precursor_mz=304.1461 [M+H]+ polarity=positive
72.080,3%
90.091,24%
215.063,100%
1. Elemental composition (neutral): C18H22ClNO
2. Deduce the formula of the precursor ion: C18H23ClNO+
3. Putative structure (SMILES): CN(C)CCOC(C)(c1ccccc1)c1ccc(Cl)cc1
4. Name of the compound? Chlorphenoxamine
5. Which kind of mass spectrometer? Orbitrap ID-X
6. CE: NCE 20
